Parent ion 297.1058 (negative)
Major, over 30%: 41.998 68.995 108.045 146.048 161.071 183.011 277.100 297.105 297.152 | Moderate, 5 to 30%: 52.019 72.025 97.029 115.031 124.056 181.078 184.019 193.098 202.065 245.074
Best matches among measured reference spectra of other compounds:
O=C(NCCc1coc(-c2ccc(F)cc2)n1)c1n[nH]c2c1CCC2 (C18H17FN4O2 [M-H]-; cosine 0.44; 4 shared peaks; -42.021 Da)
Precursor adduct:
[M-H]-
Which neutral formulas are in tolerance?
C7H16F2N8OS (-1.7 ppm), C11H17F3N2O4 (-3.2 ppm), C9H20ClFN6S (-4.0 ppm), C8H17F2N6O2P (+4.1 ppm); 21 CHNOPSFCl formulas within 5 ppm
From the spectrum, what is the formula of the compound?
C11H17F3N2O4
Which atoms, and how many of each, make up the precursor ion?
C11H16F3N2O4-
Fragment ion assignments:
277.100 C11H15F2N2O4-; 245.074 C10H11F2N2O3-; 108.045 C6H6NO-; 97.029 C5H5O2-; 72.025 C3H3FN-; 68.995 CF3-; 52.019 C3H2N-; 41.998 CNO-
Molecular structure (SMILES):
COC1(C(=O)O)CCN(C(=O)N(C)CC(F)(F)F)CC1
Instrument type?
Orbitrap ID-X
Collision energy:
NCE 45
